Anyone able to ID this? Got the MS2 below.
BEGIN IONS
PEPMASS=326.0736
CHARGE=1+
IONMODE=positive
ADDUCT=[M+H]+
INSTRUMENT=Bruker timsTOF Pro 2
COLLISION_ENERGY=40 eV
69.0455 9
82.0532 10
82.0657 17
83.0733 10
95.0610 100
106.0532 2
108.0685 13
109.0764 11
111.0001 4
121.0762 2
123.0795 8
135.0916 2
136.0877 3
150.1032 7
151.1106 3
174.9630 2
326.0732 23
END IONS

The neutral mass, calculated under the [M+H]+ assumption, is 326.0736 - 1.0073 = 325.0663 Da.
Elemental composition C14H16ClN3O2S (+3.5 ppm, RDBE 8), picked from 80 formulas within 10 ppm.
Going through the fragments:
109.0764 C6H9N2+, loss of C8H8ClNO2S
108.0685 C6H8N2+, loss of C8H9ClNO2S
95.0610 C5H7N2+, loss of C9H10ClNO2S
83.0733 C5H9N+, loss of C9H8ClN2O2S
82.0657 C5H8N+, loss of C9H9ClN2O2S
82.0532 C4H6N2+, loss of C10H11ClNO2S
69.0455 C3H5N2+, loss of C11H12ClNO2S
Explained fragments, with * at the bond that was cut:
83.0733 *C1CCN(*)CC1
82.0657 *C1CCN(*)CC1
82.0532 *C(*)c1ncc[nH]1
69.0455 *c1ncc[nH]1
Verdict: O=S(=O)(c1cccc(Cl)c1)N1CCC(c2ncc[nH]2)CC1 (formula C14H16ClN3O2S).
